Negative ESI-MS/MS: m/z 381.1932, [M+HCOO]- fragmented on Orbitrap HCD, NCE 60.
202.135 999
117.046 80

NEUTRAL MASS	336.1950
FORMULA	C20H24N4O
PRECURSOR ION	C21H25N4O3-
SMILES	CCC(C)C(NC(=O)NCc1ccccc1)c1nc2ccccc2[nH]1
